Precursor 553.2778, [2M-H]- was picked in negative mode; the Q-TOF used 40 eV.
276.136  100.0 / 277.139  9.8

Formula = C14H19N3O3
Fragments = 276.136 C14H18N3O3-
Smiles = CC1CCN(C(=O)C2CC2C(=O)O)CC1n1ccnc1
